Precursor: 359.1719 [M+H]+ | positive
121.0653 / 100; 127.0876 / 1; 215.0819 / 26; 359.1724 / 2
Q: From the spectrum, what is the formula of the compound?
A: C18H22N4O4
Q: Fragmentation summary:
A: 215.0819 C12H11N2O2+; 121.0653 C8H9O+
Q: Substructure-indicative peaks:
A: 121.0653 = methoxybenzyl
Q: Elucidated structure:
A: COc1ccc(Cn2cc(C(=O)N3CCOC(CC(N)=O)C3)cn2)cc1
Q: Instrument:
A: Bruker timsTOF Pro 2
Q: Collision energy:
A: 20 eV
Q: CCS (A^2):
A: 190.1
